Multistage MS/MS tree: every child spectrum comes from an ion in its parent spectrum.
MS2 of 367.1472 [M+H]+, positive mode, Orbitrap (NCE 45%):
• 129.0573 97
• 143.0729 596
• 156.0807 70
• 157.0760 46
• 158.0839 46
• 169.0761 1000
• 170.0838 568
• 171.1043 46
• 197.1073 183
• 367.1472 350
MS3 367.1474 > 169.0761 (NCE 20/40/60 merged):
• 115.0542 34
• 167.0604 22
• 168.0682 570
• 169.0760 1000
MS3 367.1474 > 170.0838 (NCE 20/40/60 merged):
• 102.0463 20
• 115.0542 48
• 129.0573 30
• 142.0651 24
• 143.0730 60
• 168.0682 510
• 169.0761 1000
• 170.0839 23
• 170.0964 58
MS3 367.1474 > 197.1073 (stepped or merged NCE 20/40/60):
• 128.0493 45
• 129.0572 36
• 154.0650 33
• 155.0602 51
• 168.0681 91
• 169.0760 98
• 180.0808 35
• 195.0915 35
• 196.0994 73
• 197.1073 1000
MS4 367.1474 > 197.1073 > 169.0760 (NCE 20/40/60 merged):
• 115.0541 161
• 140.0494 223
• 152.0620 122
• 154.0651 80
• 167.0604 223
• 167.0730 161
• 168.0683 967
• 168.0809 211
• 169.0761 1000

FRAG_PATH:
C21H23N2O2S+ -(C10H14O2S)-> C11H9N2+
C21H23N2O2S+ -(C10H13O2S)-> C11H10N2+
C21H23N2O2S+ -(C8H10O2S)-> C13H13N2+ -(C2H4)-> C11H9N2+
Formula: C21H22N2O2S
Name: 3-(3,4-dimethylbenzenesulfonyl)-4-(pyrrolidin-1-yl)quinoline
Smiles: Cc1ccc(S(=O)(=O)c2cnc3ccccc3c2N2CCCC2)cc1C
